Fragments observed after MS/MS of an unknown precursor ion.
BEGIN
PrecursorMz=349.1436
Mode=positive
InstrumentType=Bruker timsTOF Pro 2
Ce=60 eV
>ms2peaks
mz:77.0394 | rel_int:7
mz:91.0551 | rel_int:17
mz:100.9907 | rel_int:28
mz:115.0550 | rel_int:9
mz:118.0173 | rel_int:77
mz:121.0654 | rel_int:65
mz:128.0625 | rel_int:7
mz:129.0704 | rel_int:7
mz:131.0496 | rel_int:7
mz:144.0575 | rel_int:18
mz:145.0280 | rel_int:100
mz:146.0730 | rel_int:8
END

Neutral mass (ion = [M+H]+): 349.1436 - 1.0073 = 348.1363 Da.
formula_candidates=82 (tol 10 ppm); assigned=C17H21ClN4O2; error=+2.9 ppm; rdbe=9
Fragments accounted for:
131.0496 C9H7O+, loss of C8H15ClN4O
129.0704 C10H9+, loss of C7H13ClN4O2
128.0625 C10H8+, loss of C7H14ClN4O2
121.0654 C8H9O+, loss of C9H13ClN4O
115.0550 C9H7+, loss of C8H15ClN4O2
91.0551 C7H7+, loss of C10H15ClN4O2
77.0394 C6H5+, loss of C11H17ClN4O2; phenyl
Possible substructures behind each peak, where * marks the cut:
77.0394 *c1ccc(*)cc1
What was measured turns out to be C1CC(CNc2ncnc(N)c2Cl)(c2ccc(OC)cc2)CCO1, i.e. C17H21ClN4O2.
